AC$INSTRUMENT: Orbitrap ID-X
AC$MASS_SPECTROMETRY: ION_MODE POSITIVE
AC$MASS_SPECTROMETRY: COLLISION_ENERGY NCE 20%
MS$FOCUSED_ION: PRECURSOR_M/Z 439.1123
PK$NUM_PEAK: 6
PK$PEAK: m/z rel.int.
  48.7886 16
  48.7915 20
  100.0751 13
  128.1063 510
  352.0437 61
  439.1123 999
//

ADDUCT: [M+H]+
FORMULA: C22H23BrN4O
SMILES: Brc1ccc(-c2cn3c4ccccc4nc3n2CCCN2CCOCC2)cc1
NAME: 2-(4-bromophenyl)-1-[3-(4-morpholinyl)propyl]-1H-imidazo[1,2-a]benzimidazole
